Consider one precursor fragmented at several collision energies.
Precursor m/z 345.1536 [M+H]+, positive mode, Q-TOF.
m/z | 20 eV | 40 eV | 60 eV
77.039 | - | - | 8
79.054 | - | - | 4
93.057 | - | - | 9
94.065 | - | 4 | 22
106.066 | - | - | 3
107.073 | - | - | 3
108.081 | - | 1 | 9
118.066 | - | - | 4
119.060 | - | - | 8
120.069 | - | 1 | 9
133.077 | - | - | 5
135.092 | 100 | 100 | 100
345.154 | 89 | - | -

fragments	135.092 C8H11N2+, 94.065 C6H8N+
formula	C15H19F3N4O2
smiles	Cn1ncc2c1CCCC2NC(=O)C1CC(=O)N(CC(F)(F)F)C1
